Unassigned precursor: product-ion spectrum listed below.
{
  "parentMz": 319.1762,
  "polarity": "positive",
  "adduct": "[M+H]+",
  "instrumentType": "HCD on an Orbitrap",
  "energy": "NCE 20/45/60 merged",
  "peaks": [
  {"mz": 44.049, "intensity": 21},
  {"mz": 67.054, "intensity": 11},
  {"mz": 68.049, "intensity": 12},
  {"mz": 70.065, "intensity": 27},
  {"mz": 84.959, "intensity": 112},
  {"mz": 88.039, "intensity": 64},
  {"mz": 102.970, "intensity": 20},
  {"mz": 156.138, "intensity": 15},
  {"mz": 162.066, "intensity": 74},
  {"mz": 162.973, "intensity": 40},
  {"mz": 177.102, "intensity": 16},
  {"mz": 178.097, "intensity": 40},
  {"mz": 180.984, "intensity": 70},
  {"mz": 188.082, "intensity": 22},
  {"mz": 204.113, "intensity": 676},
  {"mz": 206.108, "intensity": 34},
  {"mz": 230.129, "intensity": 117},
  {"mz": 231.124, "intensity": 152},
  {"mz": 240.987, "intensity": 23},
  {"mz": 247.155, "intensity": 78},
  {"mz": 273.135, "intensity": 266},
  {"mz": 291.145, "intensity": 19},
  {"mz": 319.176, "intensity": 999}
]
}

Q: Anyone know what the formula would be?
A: C16H22N4O3
Q: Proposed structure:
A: CCOC(=O)N1CCN(c2ncc3c(n2)CC(C)CC3=O)CC1
